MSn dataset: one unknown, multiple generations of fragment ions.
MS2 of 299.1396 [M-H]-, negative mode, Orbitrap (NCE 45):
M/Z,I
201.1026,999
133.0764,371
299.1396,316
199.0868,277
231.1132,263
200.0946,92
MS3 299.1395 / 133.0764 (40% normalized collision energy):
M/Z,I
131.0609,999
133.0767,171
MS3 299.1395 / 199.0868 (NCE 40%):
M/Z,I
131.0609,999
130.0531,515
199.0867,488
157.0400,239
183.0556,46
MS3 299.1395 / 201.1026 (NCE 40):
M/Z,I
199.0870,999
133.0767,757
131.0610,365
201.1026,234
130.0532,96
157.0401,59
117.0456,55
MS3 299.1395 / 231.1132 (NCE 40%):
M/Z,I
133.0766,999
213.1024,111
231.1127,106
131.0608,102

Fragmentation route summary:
C17H19N2O3-, minus C9H10O3 gives C8H9N2-
C17H19N2O3-, minus C5H8O2 gives C12H11N2O-
C17H19N2O3-, minus C5H6O2 gives C12H13N2O-
C17H19N2O3-, minus C4H4O gives C13H15N2O2-
{"formula": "C17H20N2O3", "smiles": "O=C(Nc1ccc2c(c1)N(C(=O)C1CCCO1)CC2)C1CC1"}
